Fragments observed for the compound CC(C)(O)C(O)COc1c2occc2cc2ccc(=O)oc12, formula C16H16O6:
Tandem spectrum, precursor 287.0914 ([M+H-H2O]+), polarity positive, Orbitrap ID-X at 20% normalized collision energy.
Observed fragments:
[67.0538, 0.164] C5H7+
[85.0644, 0.262] C5H9O+
[201.0182, 0.051] C11H5O4+
[203.0338, 1.000] C11H7O4+
[227.0706, 0.025] C14H11O3+
[243.0654, 0.033] C14H11O4+
[269.0813, 0.066] C16H13O4+
[287.0921, 0.024] C16H15O5+
